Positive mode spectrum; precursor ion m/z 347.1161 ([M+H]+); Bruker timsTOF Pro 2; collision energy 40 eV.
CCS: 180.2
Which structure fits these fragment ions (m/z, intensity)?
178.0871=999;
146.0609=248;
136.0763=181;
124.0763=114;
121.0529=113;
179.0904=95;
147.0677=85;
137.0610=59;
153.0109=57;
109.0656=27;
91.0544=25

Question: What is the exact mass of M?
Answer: 346.1084
Question: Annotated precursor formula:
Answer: C18H20ClN2O3+
Question: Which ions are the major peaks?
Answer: 178.0871 C10H12NO2+, 153.0109 C8H6ClO+, 146.0609 C9H8NO+, 136.0763 C8H10NO+, 124.0763 C7H10NO+
Question: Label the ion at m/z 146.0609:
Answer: C9H8NO+
Question: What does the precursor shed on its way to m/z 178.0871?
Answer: C8H8ClNO
Question: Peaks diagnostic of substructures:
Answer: 91.0544 = benzyl/tropylium
Question: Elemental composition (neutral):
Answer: C18H19ClN2O3
Question: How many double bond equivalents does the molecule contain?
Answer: 10
Question: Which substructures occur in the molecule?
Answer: amide; methoxy; benzene ring; aryl chloride
Question: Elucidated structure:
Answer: COc1ccc(CNC(=O)c2ccc(C)cc2Cl)cc1NC(C)=O
